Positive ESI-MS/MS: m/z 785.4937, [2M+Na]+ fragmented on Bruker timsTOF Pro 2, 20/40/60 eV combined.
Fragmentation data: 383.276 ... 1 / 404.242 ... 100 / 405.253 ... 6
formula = C22H31N5O
fragments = 404.242 C22H31N5NaO+
